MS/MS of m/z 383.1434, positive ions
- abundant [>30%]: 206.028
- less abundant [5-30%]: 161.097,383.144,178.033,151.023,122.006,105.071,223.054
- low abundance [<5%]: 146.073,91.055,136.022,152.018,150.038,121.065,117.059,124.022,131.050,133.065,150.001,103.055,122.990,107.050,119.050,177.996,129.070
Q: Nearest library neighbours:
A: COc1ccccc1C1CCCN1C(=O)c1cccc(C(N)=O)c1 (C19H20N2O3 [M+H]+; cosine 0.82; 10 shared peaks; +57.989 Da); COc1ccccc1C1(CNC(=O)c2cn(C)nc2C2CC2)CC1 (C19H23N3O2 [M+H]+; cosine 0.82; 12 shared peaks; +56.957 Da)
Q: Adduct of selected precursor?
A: [M+H]+
Q: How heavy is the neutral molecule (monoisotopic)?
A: 382.1351
Q: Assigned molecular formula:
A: C21H22N2O3S
Q: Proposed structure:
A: c1cc(C(=O)NCC2(c3ccccc3OC)CC2)cc2c1SCCC(=O)N2
Q: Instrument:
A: Bruker timsTOF Pro 2
Q: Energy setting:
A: 20/40/60 eV combined
Q: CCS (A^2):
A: 194.2
